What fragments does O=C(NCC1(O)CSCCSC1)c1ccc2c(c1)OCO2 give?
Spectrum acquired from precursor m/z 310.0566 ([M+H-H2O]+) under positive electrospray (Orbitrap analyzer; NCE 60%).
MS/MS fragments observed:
major [> 30 %]: 149.0229. moderate [5–30 %]: 99.0259; 116.9823; 145.0136. minor [≤ 5 %]: 65.0383; 85.0103; 121.0280; 139.0388.
